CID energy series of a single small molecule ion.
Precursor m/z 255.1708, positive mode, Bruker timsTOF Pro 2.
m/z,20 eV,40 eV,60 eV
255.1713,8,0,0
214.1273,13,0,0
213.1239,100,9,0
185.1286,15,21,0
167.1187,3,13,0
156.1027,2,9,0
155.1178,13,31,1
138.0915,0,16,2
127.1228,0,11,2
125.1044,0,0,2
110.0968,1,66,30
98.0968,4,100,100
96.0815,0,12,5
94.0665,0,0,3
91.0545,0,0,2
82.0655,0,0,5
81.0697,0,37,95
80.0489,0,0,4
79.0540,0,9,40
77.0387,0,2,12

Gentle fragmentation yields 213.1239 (C10H17N2O3+) as the main ion, while stronger fragmentation makes 98.0968 (C6H12N+) the main ion.
Q: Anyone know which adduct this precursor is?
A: [M+H]+
Q: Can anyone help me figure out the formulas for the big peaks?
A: 213.1239 C10H17N2O3+; 185.1286 C9H17N2O2+; 167.1187 C9H15N2O+; 155.1178 C8H15N2O+; 138.0915 C8H12NO+; 127.1228 C7H15N2+; 110.0968 C7H12N+; 98.0968 C6H12N+
Q: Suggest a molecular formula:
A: C13H22N2O3
Q: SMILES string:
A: CC(C)OCC(=O)N1CC(=O)NC2CCCCC21
